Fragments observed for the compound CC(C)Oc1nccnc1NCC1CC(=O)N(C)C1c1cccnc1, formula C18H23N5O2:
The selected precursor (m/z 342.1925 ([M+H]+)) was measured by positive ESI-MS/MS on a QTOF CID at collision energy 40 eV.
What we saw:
177.103 (100.0)
124.051 (90.7)
282.136 (30.4)
283.124 (22.6)
146.062 (18.4)
216.114 (16.5)
118.066 (15.8)
130.066 (11.8)
92.050 (11.1)
97.040 (9.8)
225.114 (9.0)
132.082 (9.0)
214.098 (8.2)
226.101 (7.0)
121.077 (6.9)
189.103 (5.8)
Collision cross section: 186.1
